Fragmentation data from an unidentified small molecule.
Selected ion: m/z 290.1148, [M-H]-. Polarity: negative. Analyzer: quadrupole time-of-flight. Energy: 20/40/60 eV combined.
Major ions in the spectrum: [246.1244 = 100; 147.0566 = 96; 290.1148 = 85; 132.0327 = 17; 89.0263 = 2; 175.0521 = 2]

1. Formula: C14H17N3O4
2. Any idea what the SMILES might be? CC(C)C(NC(=O)c1ccc2[nH]c(=O)n(C)c2c1)C(=O)O
